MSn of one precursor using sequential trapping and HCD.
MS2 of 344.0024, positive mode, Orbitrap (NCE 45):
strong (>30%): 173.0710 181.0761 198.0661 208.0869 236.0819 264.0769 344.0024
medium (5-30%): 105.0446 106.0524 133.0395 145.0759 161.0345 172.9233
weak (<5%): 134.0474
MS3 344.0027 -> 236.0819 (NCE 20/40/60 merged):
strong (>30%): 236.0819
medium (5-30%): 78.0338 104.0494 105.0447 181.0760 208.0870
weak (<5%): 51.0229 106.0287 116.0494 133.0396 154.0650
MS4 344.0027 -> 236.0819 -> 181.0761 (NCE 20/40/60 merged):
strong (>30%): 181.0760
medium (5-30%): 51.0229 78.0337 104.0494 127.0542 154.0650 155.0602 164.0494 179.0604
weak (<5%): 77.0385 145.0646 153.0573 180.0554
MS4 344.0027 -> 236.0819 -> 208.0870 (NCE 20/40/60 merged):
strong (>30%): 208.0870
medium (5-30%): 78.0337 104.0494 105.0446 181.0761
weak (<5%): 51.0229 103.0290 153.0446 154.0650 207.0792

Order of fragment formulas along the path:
C15H11BrN3O2+ -(CHBrO)-> C14H10N3O+ -(C2HNO)-> C12H9N2+
C15H11BrN3O2+ -(CHBrO)-> C14H10N3O+ -(CO)-> C13H10N3+
ADDUCT	[M+H]+
FORMULA	C15H10BrN3O2
SMILES	c1ccccc1-c1ncc(NC(=O)c2ccc(Br)o2)cn1
